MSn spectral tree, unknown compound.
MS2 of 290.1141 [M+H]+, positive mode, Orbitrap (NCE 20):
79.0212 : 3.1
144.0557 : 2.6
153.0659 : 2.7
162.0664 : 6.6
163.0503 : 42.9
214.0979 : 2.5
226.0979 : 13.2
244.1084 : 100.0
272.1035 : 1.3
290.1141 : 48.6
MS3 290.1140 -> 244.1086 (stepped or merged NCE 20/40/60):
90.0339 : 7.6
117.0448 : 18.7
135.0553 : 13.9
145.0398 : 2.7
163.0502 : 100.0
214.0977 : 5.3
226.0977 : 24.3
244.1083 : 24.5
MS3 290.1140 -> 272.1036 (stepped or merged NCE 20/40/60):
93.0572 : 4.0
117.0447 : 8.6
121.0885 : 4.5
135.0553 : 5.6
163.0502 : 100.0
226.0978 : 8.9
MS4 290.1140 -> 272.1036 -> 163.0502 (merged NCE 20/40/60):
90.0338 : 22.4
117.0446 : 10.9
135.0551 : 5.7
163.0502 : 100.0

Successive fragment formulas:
C14H16N3O4+ -(CH2O2)-> C13H14N3O2+
C14H16N3O4+ -(H2O)-> C14H14N3O3+
1. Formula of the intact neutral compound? C14H15N3O4
2. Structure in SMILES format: O=C(NC1(C(=O)O)CCOCC1)c1cn2ccccc2n1
